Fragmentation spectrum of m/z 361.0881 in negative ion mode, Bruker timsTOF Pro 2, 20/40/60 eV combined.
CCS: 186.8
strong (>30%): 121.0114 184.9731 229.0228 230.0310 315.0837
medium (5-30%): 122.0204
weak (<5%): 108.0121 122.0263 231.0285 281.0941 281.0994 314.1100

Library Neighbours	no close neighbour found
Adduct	[M+HCOO]-
Formula	C13H20N2O3S2
Fragments	315.0837 C13H19N2O3S2-; 230.0310 C9H12NO2S2-; 184.9731 C7H5O2S2-
Smiles	CNC(=O)C(C)SCc1cccc(S(=O)(=O)N(C)C)c1
Name	2-({[3-(dimethylsulfamoyl)phenyl]methyl}sulfanyl)-N-methylpropanamide
